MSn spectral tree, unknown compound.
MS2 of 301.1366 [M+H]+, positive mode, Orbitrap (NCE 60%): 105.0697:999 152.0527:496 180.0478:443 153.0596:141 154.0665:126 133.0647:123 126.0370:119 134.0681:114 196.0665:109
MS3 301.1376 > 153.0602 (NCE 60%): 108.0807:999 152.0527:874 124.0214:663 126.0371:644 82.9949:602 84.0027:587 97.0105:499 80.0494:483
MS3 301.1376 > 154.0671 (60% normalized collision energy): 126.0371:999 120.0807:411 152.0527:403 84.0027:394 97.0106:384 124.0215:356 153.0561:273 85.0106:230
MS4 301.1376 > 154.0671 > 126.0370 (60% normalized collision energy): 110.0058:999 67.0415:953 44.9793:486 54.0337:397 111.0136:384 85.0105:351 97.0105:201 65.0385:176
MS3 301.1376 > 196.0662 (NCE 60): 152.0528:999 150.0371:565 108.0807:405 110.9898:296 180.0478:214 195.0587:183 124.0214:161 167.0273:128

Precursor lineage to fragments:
C17H21N2OS+ -(C9H10NO)-> C8H11NS+
C17H21N2OS+ -(C8H9)-> C9H12N2OS+
formula	C17H20N2OS
smiles	Cc1ccc(CNC(=O)c2cc3c(s2)N(C)CCC3)cc1
name	7-METHYL-N-[(4-METHYLPHENYL)METHYL]-4H,5H,6H,7H-THIENO[2,3-B]PYRIDINE-2-CARBOXAMIDE
